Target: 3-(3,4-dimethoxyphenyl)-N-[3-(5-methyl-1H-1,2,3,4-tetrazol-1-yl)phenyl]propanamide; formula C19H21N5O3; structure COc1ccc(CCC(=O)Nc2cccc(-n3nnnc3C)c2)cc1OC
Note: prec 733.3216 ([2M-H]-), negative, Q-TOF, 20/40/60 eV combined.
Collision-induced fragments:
# DOMINANT
366.1571 [C19H20N5O3-]
# INTERMEDIATE
109.0434 / 146.0752 / 160.0887 / 172.0516
CCS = 265.5
